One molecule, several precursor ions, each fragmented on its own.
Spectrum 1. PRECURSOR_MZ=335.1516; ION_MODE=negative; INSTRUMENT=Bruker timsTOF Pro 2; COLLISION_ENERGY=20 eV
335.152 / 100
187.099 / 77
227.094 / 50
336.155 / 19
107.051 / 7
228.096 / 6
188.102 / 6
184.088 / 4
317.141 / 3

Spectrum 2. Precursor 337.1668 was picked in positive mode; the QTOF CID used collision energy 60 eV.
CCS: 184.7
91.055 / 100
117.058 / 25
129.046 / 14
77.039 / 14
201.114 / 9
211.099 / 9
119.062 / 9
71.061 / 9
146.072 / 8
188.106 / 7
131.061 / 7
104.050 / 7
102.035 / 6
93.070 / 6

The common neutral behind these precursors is 336.1589 from 335.1516 as [M-H]-, 336.1595 from 337.1668 as [M+H]+.
FORMULA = C19H20N4O2
FRAGMENTS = from the [M-H]- precursor, 317.141 C19H17N4O-, 227.094 C12H11N4O-, 187.099 C10H11N4-, 107.051 C7H7O-
SMILES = C(=O)(COc1ccc(C)cc1)Nc1ccccc1-c1nc(CC)n[nH]1
NAME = N-[2-(3-ethyl-1H-1,2,4-triazol-5-yl)phenyl]-2-(4-methylphenoxy)acetamide
